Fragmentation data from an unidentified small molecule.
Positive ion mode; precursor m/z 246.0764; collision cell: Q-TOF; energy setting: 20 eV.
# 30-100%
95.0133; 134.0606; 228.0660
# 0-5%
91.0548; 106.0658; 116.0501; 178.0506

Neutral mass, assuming [M+H]+: 246.0764 - 1.0073 = 245.0691 Da.
Note: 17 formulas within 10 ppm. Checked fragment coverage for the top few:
C13H11NO4 +1.3 ppm, 100%
C11H13F2NOS +2.2 ppm, 81%
C8H12ClN5O2 +4.8 ppm, 98%
C7H12N5O3P +5.5 ppm, 100%
Coverage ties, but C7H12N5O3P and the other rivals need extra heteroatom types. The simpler C13H11NO4 is right (+1.3 ppm; RDBE 9).
Product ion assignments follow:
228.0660 C13H10NO3+, loss of water (H2O)
134.0606 C8H8NO+, loss of C5H4O3
116.0501 C8H6N+, loss of C5H6O4
106.0658 C7H8N+, loss of C6H4O4
95.0133 C5H3O2+, loss of C8H9NO2
The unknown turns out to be 2-(N-methylfuran-2-amido)benzoic acid; its formula is C13H11NO4 and its SMILES is c1ccc(N(C)C(=O)c2ccco2)c(C(=O)O)c1.
